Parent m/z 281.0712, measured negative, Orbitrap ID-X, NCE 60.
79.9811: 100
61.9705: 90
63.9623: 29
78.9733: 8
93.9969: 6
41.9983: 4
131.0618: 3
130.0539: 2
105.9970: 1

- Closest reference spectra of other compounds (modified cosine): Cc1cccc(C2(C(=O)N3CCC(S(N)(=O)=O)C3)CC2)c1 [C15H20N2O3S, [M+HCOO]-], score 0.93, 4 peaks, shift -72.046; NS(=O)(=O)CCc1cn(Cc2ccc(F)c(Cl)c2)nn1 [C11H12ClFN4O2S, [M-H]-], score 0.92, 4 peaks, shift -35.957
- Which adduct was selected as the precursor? [M-H]-
- Formula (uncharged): C11H14N4O3S
- Top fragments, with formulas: 131.0618 C8H7N2-, 93.9969 CH4NO2S-, 79.9811 H2NO2S-, 78.9733 HNO2S-, 63.9623 O2S-, 61.9705 NOS-, 41.9983 CNO-
- Characteristic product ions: 41.9983 = cyanate
- How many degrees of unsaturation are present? 7
- Does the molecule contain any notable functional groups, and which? amide; sulfonamide; pyridine; imidazole
- SMILES: Cc1c(C(=O)NCCS(N)(=O)=O)ccc2cncn12
